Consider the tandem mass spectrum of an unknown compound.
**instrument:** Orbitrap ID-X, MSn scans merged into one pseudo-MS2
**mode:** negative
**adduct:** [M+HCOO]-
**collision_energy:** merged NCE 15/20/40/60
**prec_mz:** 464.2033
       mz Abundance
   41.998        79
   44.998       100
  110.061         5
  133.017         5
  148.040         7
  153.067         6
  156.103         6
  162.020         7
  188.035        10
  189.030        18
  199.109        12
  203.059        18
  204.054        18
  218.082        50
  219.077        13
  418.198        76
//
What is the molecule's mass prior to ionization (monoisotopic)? 419.2056
Ion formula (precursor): C22H30N3O8-
Fragmentation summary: 418.198 C21H28N3O6-; 219.077 C11H11N2O3-; 218.082 C12H12NO3-; 204.054 C10H8N2O3-; 203.059 C11H9NO3-; 199.109 C9H15N2O3-; 44.998 CHO2-; 41.998 CNO-
Assign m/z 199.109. C9H15N2O3-
Losses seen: CH2O2 (formic acid from the adduct) to 418.198
Which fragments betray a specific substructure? 41.998 = cyanate
Best-fit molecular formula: C21H29N3O6
IHD? 9
Structural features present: ester, lactam, methoxy, urea, benzene ring, piperidine
Any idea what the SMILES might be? CCOC(=O)C1CCN(C(=O)NC2CC(=O)N(c3ccc(OC)c(OC)c3)C2)CC1
